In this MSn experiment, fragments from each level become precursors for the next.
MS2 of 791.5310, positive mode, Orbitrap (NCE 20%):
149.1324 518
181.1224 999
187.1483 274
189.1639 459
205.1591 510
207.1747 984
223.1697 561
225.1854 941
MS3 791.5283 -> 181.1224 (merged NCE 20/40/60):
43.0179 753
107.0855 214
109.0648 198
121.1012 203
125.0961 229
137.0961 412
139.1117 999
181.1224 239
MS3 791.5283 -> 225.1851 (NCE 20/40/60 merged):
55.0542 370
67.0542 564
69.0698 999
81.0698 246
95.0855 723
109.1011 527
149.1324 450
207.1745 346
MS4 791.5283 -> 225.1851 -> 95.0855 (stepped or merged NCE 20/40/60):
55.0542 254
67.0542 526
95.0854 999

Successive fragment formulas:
C45H75O11+ -(C34H58O9)-> C11H17O2+
Which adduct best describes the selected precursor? [M+H]+
Molecular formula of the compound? C45H74O11
Putative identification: Oligomycin A
Top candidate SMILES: CCC1C=CC=CCC(C)C(O)C(C)(O)C(=O)C(C)C(O)C(C)C(=O)C(C)C(O)C(C)C=CC(=O)OC2C(C)C(CC1)OC1(CCC(C)C(CC(C)O)O1)C2C
